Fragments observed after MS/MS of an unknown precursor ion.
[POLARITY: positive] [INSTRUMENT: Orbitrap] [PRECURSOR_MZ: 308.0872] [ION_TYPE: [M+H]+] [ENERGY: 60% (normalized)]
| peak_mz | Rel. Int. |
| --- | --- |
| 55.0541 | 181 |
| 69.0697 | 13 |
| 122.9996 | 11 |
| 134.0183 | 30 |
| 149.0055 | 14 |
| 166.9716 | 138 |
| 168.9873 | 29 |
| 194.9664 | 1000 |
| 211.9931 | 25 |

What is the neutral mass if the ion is [M+H]+? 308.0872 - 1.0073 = 307.0799 Da.
Formula: C16H18ClNOS, +0.5 ppm, RDBE 8 (one of 26 candidates at 5 ppm).
Annotated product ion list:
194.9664 C9H4ClOS+, loss of C7H15N
166.9716 C8H4ClS+, loss of C8H15NO
134.0183 C8H6S+, loss of C8H13ClNO
55.0541 C4H7+, loss of C12H12ClNOS
Fragment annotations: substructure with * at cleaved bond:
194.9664 *C(=O)c1sc2ccccc2c1Cl
166.9716 *c1sc2ccccc2c1Cl
134.0183 *c1sc2ccccc2c1*
Formula C16H18ClNOS - structure CC1CCCC(C)N1C(=O)c1sc2ccccc2c1Cl.
Some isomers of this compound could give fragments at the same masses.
